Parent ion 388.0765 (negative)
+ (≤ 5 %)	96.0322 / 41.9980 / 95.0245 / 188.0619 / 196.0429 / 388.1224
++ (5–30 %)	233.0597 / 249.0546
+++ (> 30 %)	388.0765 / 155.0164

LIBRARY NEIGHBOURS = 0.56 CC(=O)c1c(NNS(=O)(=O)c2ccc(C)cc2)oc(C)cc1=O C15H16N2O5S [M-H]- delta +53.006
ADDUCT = [M-H]-
CANDIDATE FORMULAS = C18H16FN3O4S (-2.0 ppm), C11H18F6NO5P (+2.8 ppm), C13H19F3NO7P (-3.5 ppm), C12H15N5O10 (+4.8 ppm); 81 CHNOPSFCl formulas within 5 ppm
FORMULA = C18H16FN3O4S
FRAGMENTS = 96.0322 C4H4N2O-
SMILES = Cc1ccc(S(=O)(=O)n2ccn(CC(=O)Nc3cccc(F)c3)c2=O)cc1
INSTRUMENT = Orbitrap ID-X
COLLISION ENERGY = NCE 20%
